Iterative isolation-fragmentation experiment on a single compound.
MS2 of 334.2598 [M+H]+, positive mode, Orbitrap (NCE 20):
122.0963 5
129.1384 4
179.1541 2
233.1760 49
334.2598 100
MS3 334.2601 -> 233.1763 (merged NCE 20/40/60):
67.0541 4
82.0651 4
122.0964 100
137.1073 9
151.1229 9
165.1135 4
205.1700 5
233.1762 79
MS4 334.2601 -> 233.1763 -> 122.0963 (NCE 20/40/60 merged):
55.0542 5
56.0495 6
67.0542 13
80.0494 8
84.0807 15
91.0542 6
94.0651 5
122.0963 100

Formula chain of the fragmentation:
C18H32N5O+ -(C5H11NO)-> C13H21N4+ -(C5H9N3)-> C8H12N+
Q: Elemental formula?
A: C18H31N5O
Q: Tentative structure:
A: c1c(CN2CCC(NC3CCOCC3)CC2)nnn1C1CCCC1
